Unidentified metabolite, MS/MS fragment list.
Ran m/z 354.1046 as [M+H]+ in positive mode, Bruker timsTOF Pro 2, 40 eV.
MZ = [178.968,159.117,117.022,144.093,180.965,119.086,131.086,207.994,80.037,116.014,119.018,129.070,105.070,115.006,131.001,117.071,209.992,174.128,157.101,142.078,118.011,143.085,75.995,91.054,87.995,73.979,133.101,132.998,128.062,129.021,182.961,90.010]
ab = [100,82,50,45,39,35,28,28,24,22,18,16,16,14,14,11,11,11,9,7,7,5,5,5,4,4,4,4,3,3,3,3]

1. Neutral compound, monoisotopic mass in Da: 353.0965
2. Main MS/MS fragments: 178.968 C4H4ClN2O2S+, 159.117 C12H15+, 144.093 C11H12+, 119.086 C9H11+, 117.022 C4H6ClN2+
3. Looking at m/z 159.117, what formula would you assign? C12H15+
4. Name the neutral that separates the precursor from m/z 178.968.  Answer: C12H17N
5. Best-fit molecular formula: C16H20ClN3O2S
6. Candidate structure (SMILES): Cc1cc(C)cc(C2CCN(S(=O)(=O)c3c(Cl)cnn3C)C2)c1
7. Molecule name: 4-chloro-5-{[3-(3,5-dimethylphenyl)pyrrolidin-1-yl]sulfonyl}-1-methyl-1H-pyrazole
